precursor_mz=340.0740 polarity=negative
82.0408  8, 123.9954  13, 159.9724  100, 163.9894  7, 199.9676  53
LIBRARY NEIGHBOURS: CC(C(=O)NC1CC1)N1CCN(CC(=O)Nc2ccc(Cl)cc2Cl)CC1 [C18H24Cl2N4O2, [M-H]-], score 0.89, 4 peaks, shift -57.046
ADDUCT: [M-H]-
NEUTRAL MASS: 341.0810
FORMULA: C14H17Cl2N5O
FRAGMENTS: 199.9676 C8H4Cl2NO-; 159.9724 C6H4Cl2N-; 123.9954 C6H3ClN-
RDBE: 8
SMILES: c1(Cl)ccc(NC(=O)CN(C)Cc2ncnn2CC)cc1Cl
INSTRUMENT: Bruker timsTOF Pro 2
COLLISION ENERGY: 60 eV
CCS: 178.0
